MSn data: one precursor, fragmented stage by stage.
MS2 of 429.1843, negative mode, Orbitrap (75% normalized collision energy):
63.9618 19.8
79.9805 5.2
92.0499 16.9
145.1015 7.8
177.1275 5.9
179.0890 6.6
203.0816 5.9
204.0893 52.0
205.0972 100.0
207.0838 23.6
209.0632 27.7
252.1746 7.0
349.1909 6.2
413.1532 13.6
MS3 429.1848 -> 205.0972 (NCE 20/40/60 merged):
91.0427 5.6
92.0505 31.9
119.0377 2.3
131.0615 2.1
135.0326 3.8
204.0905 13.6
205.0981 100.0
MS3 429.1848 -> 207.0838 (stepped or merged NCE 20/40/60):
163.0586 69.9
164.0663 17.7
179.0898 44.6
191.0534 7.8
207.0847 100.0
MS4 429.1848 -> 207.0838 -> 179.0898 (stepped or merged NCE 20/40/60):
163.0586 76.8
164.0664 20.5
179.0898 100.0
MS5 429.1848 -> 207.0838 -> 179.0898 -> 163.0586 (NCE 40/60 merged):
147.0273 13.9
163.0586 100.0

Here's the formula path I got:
C23H29N2O4S- -(C12H16O2S)-> C11H13N2O2-
C23H29N2O4S- -(C11H14N2O3)-> C12H15OS- -(CO)-> C11H15S- -(CH4)-> C10H11S-
ADDUCT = [M-H]-
FORMULA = C23H30N2O4S
SMILES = Cc1cc(C(C)(C)C)cc(S(=O)(=O)Nc2ccc(C(=O)N3CCOCC3)cc2)c1C
NAME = 5-tert-butyl-2,3-dimethyl-N-[4-(4-morpholinylcarbonyl)phenyl]benzenesulfonamide
